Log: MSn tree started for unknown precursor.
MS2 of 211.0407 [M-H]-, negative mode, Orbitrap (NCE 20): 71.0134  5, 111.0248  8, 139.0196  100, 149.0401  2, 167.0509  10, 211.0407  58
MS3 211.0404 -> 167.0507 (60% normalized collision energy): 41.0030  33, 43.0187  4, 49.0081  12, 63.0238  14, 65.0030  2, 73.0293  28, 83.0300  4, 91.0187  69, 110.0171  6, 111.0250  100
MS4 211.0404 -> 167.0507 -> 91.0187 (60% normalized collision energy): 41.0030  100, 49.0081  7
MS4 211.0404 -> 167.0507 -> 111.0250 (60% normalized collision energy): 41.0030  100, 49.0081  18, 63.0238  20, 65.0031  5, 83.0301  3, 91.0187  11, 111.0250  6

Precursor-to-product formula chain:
C10H8FO4- -(CO2)-> C9H8FO2- -(C3H5FO)-> C6H3O-
C10H8FO4- -(CO2)-> C9H8FO2- -(C3H4O)-> C6H4FO-
1. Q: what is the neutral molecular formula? C10H9FO4
2. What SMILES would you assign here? O=C(O)C1CC(O)c2cc(F)ccc2O1
